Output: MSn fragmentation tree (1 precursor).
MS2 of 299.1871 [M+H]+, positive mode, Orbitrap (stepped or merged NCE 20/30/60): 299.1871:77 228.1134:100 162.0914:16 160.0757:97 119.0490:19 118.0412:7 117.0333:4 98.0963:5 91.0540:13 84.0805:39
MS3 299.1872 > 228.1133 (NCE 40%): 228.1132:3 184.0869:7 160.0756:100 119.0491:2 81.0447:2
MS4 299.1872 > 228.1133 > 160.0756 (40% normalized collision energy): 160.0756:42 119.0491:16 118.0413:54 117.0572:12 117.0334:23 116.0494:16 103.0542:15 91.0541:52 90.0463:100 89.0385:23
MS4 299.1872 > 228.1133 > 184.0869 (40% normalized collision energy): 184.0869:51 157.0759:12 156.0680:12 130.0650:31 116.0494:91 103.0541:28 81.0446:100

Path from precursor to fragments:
C17H23N4O+ -(C4H9N)-> C13H14N3O+ -(C3H4N2)-> C10H10NO+
C17H23N4O+ -(C4H9N)-> C13H14N3O+ -(C2H4O)-> C11H10N3+
Elemental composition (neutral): C17H22N4O
Structural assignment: O=C(NCCN1CCCC1)c1cccc(Cn2ccnc2)c1
